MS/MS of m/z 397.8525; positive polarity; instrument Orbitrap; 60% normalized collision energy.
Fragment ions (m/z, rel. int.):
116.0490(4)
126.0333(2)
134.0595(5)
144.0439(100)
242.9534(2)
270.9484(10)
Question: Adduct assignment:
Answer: [M+H]+
Question: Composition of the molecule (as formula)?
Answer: C9H5I2NO
Question: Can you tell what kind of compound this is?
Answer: Organoheterocyclic compounds > Quinolines and derivatives > Haloquinolines
Question: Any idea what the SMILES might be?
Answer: Oc1c(I)cc(I)c2cccnc12
Question: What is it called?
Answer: iodoquinol
